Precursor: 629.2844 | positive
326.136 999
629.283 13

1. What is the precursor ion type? [2M+Na]+
2. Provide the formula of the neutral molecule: C17H21NO4
3. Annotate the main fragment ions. 326.136 C17H21NNaO4+
4. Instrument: Bruker timsTOF Pro 2
5. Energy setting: 20 eV
6. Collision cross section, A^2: 243.2
